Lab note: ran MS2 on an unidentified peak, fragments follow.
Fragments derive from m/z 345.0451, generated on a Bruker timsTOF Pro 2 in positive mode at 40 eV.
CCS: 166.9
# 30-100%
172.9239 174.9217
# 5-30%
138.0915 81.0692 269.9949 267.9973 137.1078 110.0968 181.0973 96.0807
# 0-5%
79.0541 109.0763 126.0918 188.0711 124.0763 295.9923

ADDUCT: [M+H]+
FORMULA: C13H17BrN2O4
GROUPS: amide, alcohol, piperidine, furan, aryl bromide
SMILES: CNC(=O)CC1(O)CCCN(C(=O)c2ccc(Br)o2)C1
